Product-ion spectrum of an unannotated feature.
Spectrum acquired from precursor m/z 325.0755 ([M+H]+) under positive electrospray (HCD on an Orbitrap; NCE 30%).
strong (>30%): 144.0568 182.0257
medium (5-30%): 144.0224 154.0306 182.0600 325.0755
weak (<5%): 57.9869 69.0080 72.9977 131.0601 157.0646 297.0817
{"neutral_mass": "324.0681", "precursor_ion": "C16H13N4O2S+", "fragments": "182.0257 C6H6N4OS+, 154.0306 C5H6N4S+, 144.0568 C10H8O+", "formula": "C16H12N4O2S", "rdbe": "13", "groups": "benzene ring", "smiles": "Cc1nnc2sc(COc3ccc4ccccc4c3)nn2c1=O"}
